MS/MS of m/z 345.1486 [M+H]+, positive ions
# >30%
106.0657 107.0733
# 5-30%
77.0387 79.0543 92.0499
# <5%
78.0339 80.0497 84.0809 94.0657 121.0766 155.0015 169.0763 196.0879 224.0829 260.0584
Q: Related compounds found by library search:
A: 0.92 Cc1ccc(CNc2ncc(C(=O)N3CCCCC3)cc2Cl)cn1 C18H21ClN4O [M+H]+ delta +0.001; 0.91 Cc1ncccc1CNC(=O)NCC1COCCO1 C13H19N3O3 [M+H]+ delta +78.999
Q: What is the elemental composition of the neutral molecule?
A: C18H21ClN4O
Q: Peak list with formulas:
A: 107.0733 C7H9N+; 106.0657 C7H8N+; 94.0657 C6H8N+; 92.0499 C6H6N+; 77.0387 C6H5+
Q: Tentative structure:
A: Cc1cncc(CNc2ncc(C(=O)N3CCCCC3)cc2Cl)c1
Q: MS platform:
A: Bruker timsTOF Pro 2
Q: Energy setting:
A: 60 eV
Q: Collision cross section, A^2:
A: 195.0
